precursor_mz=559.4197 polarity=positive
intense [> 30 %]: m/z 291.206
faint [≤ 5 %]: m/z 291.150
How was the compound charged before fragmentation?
[2M+Na]+
Neutral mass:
268.2151
Q: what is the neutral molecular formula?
C15H28N2O2
Which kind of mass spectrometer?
Bruker timsTOF Pro 2
Which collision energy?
20 eV
CCS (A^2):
245.7
